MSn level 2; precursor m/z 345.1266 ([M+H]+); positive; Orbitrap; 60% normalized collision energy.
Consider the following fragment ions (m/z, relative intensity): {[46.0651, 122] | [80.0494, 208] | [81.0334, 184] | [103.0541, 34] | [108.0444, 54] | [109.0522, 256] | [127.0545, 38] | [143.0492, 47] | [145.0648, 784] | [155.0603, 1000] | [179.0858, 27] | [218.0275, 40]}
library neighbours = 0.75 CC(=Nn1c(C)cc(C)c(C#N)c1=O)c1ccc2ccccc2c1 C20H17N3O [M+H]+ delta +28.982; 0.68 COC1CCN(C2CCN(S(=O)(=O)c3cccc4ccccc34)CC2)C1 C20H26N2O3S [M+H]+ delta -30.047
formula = C18H20N2O3S
smiles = CN(C)C(CNS(=O)(=O)c1ccc2ccccc2c1)c1ccco1
